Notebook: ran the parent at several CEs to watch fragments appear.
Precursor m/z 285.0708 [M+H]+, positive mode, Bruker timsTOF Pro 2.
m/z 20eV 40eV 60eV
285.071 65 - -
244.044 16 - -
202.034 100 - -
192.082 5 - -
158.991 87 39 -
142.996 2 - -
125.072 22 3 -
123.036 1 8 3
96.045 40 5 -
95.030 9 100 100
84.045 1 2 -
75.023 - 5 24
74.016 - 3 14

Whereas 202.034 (C8H9FNO2S+) is the most intense fragment under gentle conditions, 95.030 (C6H4F+) prevails under harsh ones.
Q: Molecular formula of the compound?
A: C12H13FN2O3S
Q: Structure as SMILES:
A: Cc1cc(CN(C)S(=O)(=O)c2ccc(F)cc2)on1
